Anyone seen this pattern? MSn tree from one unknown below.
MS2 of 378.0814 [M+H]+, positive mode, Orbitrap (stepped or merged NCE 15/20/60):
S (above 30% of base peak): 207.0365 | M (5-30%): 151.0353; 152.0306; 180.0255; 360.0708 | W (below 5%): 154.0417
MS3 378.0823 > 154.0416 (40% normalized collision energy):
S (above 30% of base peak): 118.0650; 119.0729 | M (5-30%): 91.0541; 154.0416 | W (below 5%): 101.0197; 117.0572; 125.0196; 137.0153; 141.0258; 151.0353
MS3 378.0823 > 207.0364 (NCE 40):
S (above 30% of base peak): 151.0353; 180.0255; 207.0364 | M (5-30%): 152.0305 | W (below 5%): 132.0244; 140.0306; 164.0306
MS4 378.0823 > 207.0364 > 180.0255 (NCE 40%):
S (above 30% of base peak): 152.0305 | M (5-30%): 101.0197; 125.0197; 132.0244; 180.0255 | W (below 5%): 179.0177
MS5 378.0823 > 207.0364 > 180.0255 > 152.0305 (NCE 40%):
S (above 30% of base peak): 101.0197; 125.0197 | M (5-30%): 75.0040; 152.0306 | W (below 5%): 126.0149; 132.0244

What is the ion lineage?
C18H15ClF2N3O2+ -(C10H6F2N2O2)-> C8H9ClN+
C18H15ClF2N3O2+ -(C8H10ClNO)-> C10H5F2N2O+ -(CHN)-> C9H4F2NO+ -(CO)-> C8H4F2N+
{"formula": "C18H14ClF2N3O2", "smiles": "n1cc(C(=O)NCC(O)c2cccc(Cl)c2)c(-c2c(F)cccc2F)[nH]1"}
